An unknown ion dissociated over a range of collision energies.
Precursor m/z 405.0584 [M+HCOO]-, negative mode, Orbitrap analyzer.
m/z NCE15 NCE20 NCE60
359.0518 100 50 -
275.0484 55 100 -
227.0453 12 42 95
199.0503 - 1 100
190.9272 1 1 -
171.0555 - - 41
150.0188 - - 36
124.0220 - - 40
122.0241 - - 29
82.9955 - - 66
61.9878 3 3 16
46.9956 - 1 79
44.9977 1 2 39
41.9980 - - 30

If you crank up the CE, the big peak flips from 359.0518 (C17H15N2O3S2-) to 199.0503 (C11H7N2O2-).
Q: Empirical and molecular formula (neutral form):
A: C17H16N2O3S2
Q: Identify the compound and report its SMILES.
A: CSc1ncccc1C(=O)NCC(O)(c1ccoc1)c1cccs1
